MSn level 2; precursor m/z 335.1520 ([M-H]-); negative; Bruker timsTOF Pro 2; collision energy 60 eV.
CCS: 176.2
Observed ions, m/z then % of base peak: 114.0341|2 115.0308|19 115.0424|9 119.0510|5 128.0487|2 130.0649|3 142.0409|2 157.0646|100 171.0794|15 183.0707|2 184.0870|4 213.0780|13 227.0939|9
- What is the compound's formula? C19H20N4O2
- Structure, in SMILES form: Cc1nnc(-c2ccc(C(=O)NCCCc3ccc(O)cc3)cc2)[nH]1
